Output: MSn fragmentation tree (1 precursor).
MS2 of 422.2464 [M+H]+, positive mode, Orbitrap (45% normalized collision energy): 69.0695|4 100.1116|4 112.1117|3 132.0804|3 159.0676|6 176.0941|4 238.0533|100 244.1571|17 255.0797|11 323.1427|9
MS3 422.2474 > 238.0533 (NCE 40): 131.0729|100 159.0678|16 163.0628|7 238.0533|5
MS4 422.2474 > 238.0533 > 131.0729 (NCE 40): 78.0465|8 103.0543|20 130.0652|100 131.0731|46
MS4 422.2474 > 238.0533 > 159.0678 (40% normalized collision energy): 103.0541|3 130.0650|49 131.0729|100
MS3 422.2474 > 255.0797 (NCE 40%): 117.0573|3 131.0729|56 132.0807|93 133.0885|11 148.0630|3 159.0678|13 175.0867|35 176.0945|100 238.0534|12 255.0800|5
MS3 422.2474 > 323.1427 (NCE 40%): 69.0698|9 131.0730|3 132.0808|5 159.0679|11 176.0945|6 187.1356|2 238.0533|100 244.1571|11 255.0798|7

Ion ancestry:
C22H36N3O3S+ -(C11H24N2)-> C11H12NO3S+ -(C2H3O3S)-> C9H9N+
C22H36N3O3S+ -(C11H24N2)-> C11H12NO3S+ -(CH3O2S)-> C10H9NO+
C22H36N3O3S+ -(C11H21N)-> C11H15N2O3S+
C22H36N3O3S+ -(C6H13N)-> C16H23N2O3S+
1. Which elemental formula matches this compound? C22H35N3O3S
2. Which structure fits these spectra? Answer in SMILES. CC1CCN(C(CNC(=O)c2ccc3c(c2)CCCN3S(C)(=O)=O)C(C)C)CC1
